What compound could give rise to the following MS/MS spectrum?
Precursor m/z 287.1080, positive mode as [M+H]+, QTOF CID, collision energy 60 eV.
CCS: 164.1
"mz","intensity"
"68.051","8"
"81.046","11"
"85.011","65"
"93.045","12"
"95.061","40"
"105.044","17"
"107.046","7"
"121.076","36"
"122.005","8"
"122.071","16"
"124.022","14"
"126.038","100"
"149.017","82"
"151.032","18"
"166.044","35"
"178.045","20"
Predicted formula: C13H14N6S. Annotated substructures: aniline nitrogen; thiophene; pyrazole; pyrimidine. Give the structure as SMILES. C1c2c(c(N)nn2C)CN1c1ncnc2scc(C)c12. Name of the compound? 1-methyl-5-{5-methylthieno[2,3-d]pyrimidin-4-yl}-1H,4H,5H,6H-pyrrolo[3,4-c]pyrazol-3-amine.
